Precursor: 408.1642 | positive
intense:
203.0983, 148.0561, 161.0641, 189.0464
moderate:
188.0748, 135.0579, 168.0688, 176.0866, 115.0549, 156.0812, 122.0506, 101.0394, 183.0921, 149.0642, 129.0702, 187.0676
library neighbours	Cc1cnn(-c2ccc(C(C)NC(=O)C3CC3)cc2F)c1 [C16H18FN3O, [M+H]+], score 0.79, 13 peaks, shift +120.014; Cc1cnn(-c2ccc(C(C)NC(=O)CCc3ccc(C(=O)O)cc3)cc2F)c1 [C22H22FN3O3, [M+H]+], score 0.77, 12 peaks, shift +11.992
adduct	[M+H]+
formula	C22H19F2N5O
fragments	203.0983 C12H12FN2+, 189.0464 C10H6FN2O+, 183.0921 C12H11N2+, 148.0561 C9H7FN+
smiles	Cc1cnn(-c2ccc(C(C)NC(=O)c3c[nH]nc3-c3ccccc3F)cc2F)c1
instrument	Bruker timsTOF Pro 2
collision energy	60 eV
ccs	201.6
